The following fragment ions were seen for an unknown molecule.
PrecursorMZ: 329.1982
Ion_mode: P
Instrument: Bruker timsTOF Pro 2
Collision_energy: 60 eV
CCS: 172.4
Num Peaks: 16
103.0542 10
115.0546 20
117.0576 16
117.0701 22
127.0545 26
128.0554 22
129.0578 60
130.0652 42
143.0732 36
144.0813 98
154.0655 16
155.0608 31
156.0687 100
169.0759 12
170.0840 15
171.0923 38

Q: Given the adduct [M+H]+, what is the neutral mass? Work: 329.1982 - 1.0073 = 328.1909 Da.
Accurate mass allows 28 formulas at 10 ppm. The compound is C18H24N4O2 (+3.0 ppm, 9 rings plus double bonds).
Assign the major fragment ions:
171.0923 C11H11N2+, loss of C7H14N2O2
170.0840 C11H10N2+, loss of C7H15N2O2
156.0687 C10H8N2+, loss of C8H17N2O2
155.0608 C10H7N2+, loss of C8H18N2O2
154.0655 C11H8N+, loss of C7H17N3O2
Annotation: Cc1ccccc1-n1nccc1CN1CCCC(O)(CC(N)=O)C1, C18H24N4O2
